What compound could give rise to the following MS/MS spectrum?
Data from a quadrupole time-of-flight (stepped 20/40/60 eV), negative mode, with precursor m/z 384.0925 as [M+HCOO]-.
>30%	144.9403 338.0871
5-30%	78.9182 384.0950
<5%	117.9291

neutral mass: 339.0946
formula: C15H22BrN3O
groups: amide, pyrazole, aryl bromide
smiles: CC(NC(=O)CCn1cc(Br)cn1)C1CC2CCC1C2
